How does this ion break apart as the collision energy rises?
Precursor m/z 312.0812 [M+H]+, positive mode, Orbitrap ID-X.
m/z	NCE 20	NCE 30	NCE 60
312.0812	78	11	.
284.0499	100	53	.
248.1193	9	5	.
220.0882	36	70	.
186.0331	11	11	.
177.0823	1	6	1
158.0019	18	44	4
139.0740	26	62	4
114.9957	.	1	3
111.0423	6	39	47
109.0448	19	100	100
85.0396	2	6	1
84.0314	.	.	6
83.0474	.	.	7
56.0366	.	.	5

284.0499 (C11H11FN3O3S+) dominates at low energy and 109.0448 (C7H6F+) at high energy.
Q: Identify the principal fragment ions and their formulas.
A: 284.0499 C11H11FN3O3S+, 186.0331 C6H8N3O2S+, 158.0019 C4H4N3O2S+, 139.0740 C6H9N3O+, 111.0423 C4H5N3O+, 109.0448 C7H6F+
Q: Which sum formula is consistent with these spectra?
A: C13H14FN3O3S
Q: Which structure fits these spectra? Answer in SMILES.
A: CCOc1ncc(NS(=O)(=O)Cc2ccccc2F)cn1
